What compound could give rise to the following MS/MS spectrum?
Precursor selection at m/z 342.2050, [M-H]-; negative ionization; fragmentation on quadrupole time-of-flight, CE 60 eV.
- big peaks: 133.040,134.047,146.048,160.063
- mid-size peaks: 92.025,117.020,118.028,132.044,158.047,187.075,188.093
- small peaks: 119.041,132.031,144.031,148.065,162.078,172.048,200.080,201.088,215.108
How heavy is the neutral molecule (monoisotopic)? 343.2121. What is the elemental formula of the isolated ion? C17H24N7O-. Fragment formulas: 187.075 C8H7N6-, 160.063 C7H6N5-, 158.047 C7H4N5-, 146.048 C6H4N5-, 134.047 C5H4N5-. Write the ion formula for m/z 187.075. C8H7N6-. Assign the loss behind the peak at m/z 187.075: C9H17NO. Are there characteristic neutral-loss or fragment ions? 134.047 = deprotonated adenine. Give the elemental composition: C17H25N7O. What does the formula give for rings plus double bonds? 9. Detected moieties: amide; tertiary amine; aniline nitrogen; piperidine; piperazine; imidazole; pyrimidine. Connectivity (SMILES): CC1CCCCN1C(=O)CN1CCN(c2ncnc3nc[nH]c23)CC1.
